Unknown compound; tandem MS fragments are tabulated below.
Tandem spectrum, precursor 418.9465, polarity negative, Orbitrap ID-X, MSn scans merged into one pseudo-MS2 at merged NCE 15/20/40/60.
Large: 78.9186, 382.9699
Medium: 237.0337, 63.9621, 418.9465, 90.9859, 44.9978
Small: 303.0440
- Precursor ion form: [M+Cl]-
- What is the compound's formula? C14H13BrN2O4S
- Putative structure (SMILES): O=C(Nc1cccc(N2CCCS2(=O)=O)c1)c1ccc(Br)o1
